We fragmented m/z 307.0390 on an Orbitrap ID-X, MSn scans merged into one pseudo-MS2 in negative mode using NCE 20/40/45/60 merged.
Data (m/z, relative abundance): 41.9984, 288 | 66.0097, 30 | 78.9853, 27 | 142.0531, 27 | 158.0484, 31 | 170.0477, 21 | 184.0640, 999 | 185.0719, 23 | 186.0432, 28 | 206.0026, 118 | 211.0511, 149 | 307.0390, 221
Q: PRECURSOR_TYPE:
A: [M-H]-
Q: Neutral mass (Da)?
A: 308.0467
Q: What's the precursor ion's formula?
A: C13H11N2O5S-
Q: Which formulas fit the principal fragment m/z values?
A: 211.0511 C12H7N2O2-, 184.0640 C11H8N2O-, 41.9984 CNO-
Q: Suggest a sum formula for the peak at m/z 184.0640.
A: C11H8N2O-
Q: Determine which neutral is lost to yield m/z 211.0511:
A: CH4O3S
Q: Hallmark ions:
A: 41.9984 = cyanate
Q: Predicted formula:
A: C13H12N2O5S
Q: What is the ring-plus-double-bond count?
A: 9
Q: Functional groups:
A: ester; sulfone; methoxy; benzene ring; pyrimidine
Q: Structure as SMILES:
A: O=C(OC)c1c(S(C)(=O)=O)[nH]c(-c2ccccc2)nc1=O
